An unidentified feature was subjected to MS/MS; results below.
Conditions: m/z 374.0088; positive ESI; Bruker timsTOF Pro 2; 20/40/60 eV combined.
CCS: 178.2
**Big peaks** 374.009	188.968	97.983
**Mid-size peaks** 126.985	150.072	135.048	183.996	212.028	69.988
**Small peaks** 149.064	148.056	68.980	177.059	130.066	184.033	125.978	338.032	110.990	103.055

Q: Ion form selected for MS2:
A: [M+H]+
Q: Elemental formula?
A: C15H13ClFNO3S2
Q: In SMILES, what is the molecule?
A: c1(S(C)(=O)=O)ccc(C(=O)N2CCCc3cc(F)cc(Cl)c32)s1
